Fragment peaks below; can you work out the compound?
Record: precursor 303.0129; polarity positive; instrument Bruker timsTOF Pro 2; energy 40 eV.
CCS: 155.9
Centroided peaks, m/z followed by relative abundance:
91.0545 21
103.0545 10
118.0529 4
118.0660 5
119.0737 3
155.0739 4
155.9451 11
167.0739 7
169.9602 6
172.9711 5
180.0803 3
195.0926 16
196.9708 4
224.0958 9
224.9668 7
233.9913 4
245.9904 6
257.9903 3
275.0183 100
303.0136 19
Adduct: [M+H-CH3OH]+
Formula: C15H15BrN2O2
Smiles: COC(C(=O)N(C)c1ccc(Br)cn1)c1ccccc1
